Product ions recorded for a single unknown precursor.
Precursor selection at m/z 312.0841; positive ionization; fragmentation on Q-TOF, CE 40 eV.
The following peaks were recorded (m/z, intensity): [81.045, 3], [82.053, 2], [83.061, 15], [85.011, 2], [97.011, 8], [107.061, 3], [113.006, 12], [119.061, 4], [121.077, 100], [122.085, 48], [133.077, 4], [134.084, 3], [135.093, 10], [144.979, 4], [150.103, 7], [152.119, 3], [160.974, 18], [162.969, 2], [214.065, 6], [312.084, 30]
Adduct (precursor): [M+H]+. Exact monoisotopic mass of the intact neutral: 311.0762. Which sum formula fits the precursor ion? C13H18N3O2S2+. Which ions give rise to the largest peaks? 214.065 C8H12N3O2S+; 160.974 C5H5O2S2+; 150.103 C8H12N3+; 135.093 C8H11N2+; 122.085 C7H10N2+; 121.077 C7H9N2+; 97.011 C5H5S+; 83.061 C4H7N2+. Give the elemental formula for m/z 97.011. C5H5S+. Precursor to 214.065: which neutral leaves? C5H6S. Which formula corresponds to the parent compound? C13H17N3O2S2. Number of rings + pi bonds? 7. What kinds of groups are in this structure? sulfonamide, thiophene, imidazole. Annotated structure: C1(CNS(=O)(=O)c2ccc(C)s2)CCn2ccnc2C1.
